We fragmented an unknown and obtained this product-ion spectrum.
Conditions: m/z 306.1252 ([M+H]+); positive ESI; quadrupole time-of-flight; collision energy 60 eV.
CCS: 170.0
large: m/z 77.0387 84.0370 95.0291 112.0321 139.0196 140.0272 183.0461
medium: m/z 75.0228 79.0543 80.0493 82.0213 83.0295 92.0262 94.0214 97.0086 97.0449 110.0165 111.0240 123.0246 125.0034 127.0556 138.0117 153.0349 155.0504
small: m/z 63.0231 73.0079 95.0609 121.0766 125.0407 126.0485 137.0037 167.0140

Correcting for [M+H]+, the parent compound comes out at 306.1252 - 1.0073 = 305.1179 Da.
Taking C15H16FN3O3 from the 42 candidates at 10 ppm (+1.2 ppm error, RDBE 9).
Major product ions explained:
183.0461 C9H8FO3+, loss of C6H9N3
139.0196 C7H4FO2+, loss of C8H13N3O
97.0449 C6H6F+, loss of C9H11N3O3
95.0291 C6H4F+, loss of C9H13N3O3
77.0387 C6H5+, loss of C9H12FN3O3; phenyl
Cleaved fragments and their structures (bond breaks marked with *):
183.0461 *C(=O)c1cc(OC)c(OC)cc1F
Result: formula C15H16FN3O3, SMILES COc1cc(F)c(C(=O)N2CCc3[nH]ncc3C2)cc1OC
